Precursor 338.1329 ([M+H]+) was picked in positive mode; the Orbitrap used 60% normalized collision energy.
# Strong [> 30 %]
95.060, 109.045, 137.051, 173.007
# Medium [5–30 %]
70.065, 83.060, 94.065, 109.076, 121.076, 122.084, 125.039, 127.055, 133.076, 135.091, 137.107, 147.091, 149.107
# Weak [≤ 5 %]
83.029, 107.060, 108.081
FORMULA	C16H20FN3O2S
DIAGNOSTIC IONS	109.045 = fluorobenzyl
GROUPS	sulfonamide; benzene ring; piperidine; pyrazole; aryl fluoride
SMILES	Cc1cc(F)ccc1S(=O)(=O)N1CCCC(c2cnn(C)c2)C1
